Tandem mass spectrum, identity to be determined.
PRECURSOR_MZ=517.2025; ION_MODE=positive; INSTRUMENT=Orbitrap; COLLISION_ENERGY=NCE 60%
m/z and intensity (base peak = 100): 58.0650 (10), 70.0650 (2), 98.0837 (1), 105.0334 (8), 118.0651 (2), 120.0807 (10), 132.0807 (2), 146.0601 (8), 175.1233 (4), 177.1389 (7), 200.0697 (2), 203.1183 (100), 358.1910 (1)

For [M+H]+ the neutral molecule weighs 517.2025 - 1.0073 = 516.1952.
Formula: C27H28N6O3S, +1.7 ppm, RDBE 17 (one of 195 candidates at 5 ppm).
Fragment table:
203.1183 C12H15N2O+, loss of C15H14N4O2S
177.1389 C11H17N2+, loss of C16H12N4O3S
175.1233 C11H15N2+, loss of C16H14N4O3S
146.0601 C9H8NO+, loss of C18H21N5O2S
120.0807 C8H10N+, loss of C19H19N5O3S
105.0334 C7H5O+, loss of C20H24N6O2S; benzoyl
58.0650 C3H8N+, loss of C24H21N5O3S
Compound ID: bpr1j-097; molecular formula C27H28N6O3S; SMILES C(=O)(Nc1cc(-c2cccc(NS(=O)(=O)c3ccccc3)c2)[nH]n1)c1ccc(N2CCN(C)CC2)cc1
